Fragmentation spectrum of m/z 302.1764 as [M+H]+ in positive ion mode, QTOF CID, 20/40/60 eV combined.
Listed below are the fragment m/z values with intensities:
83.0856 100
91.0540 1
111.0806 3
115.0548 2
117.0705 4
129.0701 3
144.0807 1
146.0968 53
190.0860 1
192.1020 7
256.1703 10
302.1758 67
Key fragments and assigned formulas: 256.1703 C17H22NO+; 146.0968 C10H12N+; 83.0856 C6H11+. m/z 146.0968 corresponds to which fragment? C10H12N+. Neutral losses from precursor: CH2O2 (formic acid (or H2O + CO)) to 256.1703. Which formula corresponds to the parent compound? C18H23NO3. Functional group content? carboxylic acid, amide, benzene ring, pyrrolidine. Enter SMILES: CC1(C(=O)N2CCC(C(=O)O)(c3ccccc3)C2)CCCC1.
